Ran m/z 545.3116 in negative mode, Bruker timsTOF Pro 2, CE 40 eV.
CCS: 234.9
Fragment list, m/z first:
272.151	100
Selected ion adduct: [2M-H]-. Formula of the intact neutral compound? C14H19N5O. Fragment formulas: 272.151 C14H18N5O-.
